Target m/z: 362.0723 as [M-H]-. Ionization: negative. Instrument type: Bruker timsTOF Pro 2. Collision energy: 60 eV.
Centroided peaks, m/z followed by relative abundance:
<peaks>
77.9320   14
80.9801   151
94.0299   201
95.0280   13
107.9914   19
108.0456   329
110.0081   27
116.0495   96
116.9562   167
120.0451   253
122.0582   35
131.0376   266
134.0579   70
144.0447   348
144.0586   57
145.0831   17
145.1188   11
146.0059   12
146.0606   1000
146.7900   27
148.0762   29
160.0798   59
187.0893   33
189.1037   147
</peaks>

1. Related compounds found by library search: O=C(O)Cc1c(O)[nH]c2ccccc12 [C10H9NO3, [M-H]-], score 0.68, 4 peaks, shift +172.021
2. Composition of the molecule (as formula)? C17H18ClN3O2S
3. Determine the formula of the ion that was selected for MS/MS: C17H17ClN3O2S-
4. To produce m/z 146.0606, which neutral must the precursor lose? C8H9ClN2OS
5. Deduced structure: O=C(NCc1ccc(Cl)s1)N1CC2CC(C1)c1cccc(=O)n1C2
